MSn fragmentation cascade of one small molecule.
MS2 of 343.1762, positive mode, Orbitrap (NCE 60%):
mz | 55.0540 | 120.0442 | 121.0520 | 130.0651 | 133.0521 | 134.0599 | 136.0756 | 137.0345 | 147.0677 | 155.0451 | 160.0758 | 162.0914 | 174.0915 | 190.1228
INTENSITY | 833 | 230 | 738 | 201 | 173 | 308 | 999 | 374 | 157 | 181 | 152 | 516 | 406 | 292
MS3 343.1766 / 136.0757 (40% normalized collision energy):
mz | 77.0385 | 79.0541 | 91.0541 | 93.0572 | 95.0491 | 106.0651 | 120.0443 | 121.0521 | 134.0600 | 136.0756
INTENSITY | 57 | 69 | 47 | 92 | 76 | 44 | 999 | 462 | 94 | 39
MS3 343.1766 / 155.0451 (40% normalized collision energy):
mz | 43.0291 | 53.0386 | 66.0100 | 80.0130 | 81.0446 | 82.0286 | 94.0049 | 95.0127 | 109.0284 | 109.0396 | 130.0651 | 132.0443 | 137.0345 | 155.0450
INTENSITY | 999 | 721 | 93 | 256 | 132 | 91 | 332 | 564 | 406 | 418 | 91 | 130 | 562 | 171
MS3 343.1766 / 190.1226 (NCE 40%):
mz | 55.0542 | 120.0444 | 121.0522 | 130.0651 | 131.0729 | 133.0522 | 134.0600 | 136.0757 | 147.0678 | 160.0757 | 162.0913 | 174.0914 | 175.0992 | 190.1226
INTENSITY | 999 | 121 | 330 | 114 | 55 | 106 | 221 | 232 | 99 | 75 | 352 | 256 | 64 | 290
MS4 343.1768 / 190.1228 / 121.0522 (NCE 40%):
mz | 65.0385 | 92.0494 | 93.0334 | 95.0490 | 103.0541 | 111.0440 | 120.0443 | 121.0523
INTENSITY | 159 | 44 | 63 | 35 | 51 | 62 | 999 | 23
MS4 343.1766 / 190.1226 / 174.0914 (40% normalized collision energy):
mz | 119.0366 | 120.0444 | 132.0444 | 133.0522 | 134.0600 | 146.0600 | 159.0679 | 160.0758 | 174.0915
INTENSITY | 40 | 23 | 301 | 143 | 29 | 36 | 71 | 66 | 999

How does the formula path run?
C18H23N4O3+, minus C10H13N3O2 gives C8H10NO+
C18H23N4O3+, minus C6H7N3O2 gives C12H16NO+, minus C5H9 gives C7H7NO+
C18H23N4O3+, minus C6H7N3O2 gives C12H16NO+, minus CH4 gives C11H12NO+
Precursor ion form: [M+H]+. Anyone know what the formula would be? C18H22N4O3. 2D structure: c1ccc(OC)c(N2CCC(NC(=O)c3ccc(=O)n(C)n3)CC2)c1.
